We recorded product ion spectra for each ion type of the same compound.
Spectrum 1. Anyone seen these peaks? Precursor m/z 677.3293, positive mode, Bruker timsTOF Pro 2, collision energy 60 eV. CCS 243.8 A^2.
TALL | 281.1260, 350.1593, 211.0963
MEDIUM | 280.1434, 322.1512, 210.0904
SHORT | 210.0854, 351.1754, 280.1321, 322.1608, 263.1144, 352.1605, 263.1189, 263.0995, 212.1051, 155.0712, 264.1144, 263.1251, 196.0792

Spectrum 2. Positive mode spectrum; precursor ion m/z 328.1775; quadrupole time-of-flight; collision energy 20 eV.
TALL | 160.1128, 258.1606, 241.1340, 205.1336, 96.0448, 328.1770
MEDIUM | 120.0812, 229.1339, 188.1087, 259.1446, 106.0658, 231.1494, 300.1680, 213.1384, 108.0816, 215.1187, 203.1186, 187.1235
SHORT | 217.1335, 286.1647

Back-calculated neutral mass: 327.1700 from 677.3293 as [2M+Na]+, 327.1702 from 328.1775 as [M+H]+.
Which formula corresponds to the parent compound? C17H21N5O2. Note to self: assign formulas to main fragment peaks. from the [M+H]+ precursor, 188.1087 C12H14NO+; 160.1128 C11H14N+; 120.0812 C8H10N+; 106.0658 C7H8N+; 96.0448 C5H6NO+. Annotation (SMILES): CC(=O)NCc1cn(C2CCCN(c3ccc(C)cc3)C2=O)nn1.
